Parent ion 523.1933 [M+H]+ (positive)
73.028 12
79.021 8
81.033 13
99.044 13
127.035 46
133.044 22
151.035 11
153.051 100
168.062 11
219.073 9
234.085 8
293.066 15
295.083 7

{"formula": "C23H28F2N6O4S", "fragments": "168.062 C9H8F2N+; 153.051 C9H7F2+; 151.035 C9H5F2+; 133.044 C9H6F+; 127.035 C7H5F2+; 99.044 C5H7O2+; 81.033 C5H5O+; 73.028 C3H5O2+", "class": "Organoheterocyclic compounds / Triazolopyrimidines", "smiles": "CCCSc1nc(NC2CC2c2ccc(F)c(F)c2)c2nnn(C3CC(OCCO)C(O)C3O)c2n1", "name": "Ticagrelor", "instrument": "Orbitrap ID-X", "collision_energy": "45% (normalized)"}
